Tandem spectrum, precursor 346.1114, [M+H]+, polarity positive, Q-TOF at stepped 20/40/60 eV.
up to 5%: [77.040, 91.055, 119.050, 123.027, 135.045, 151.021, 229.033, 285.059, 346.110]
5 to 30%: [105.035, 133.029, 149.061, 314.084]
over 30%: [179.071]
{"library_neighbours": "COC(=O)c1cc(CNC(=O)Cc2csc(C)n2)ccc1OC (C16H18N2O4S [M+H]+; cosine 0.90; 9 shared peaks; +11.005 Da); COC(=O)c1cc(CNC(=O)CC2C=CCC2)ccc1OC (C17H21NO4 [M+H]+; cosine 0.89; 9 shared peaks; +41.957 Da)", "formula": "C18H19NO4S", "fragments": "314.084 C17H16NO3S+, 179.071 C10H11O3+, 149.061 C9H9O2+, 133.029 C8H5O2+, 105.035 C7H5O+", "diagnostic_ions": "105.035 = benzoyl; 91.055 = benzyl/tropylium; 77.040 = phenyl", "name": "methyl 5-{[(3-cyclopropylthiophen-2-yl)formamido]methyl}-2-methoxybenzoate", "smiles": "COC(=O)c1cc(CNC(=O)c2sccc2C2CC2)ccc1OC"}
